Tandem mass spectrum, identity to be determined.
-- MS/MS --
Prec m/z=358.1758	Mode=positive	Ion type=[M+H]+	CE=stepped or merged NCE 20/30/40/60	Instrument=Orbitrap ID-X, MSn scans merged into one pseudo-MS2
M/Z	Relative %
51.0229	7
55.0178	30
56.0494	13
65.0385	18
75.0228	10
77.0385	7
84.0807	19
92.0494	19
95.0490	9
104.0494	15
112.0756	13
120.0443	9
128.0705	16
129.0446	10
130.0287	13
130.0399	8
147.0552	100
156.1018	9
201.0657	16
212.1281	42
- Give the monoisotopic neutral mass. 357.1689
- Annotated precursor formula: C19H24N3O4+
- Assign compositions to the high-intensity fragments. 212.1281 C11H18NO3+, 147.0552 C8H7N2O+, 55.0178 C3H3O+
- formula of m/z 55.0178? C3H3O+
- Anyone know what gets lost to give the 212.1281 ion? C8H6N2O
- Substructure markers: 84.0807 = tetrahydropyridinium (piperidine type)
- Formula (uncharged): C19H23N3O4
- Double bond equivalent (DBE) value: 10
- Which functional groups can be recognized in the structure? ester; amide; benzene ring; piperidine; pyrimidine
- Structure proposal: CCOC(=O)C1CCCN(C(=O)CCn2cnc3ccccc3c2=O)C1
